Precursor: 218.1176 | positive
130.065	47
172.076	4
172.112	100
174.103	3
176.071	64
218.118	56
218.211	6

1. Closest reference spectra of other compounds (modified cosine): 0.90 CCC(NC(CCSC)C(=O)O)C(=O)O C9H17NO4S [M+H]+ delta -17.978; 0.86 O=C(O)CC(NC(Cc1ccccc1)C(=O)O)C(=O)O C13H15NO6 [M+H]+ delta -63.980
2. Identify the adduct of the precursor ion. [M+H]+
3. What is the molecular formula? C13H15NO2
4. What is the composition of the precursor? C13H16NO2+
5. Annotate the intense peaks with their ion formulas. 176.071 C10H10NO2+; 172.112 C12H14N+; 172.076 C11H10NO+; 130.065 C9H8N+
6. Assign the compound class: Indoles and derivatives
7. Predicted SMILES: CC(C)n1cc(CC(=O)O)c2ccccc21
8. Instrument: Orbitrap ID-X
9. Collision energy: NCE 20
